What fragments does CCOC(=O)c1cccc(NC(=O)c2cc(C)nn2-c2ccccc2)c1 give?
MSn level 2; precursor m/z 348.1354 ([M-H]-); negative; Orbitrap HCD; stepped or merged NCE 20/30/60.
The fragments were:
peak 116.050 / 100; peak 157.076 / 19; peak 188.071 / 6; peak 201.066 / 5; peak 348.135 / 38
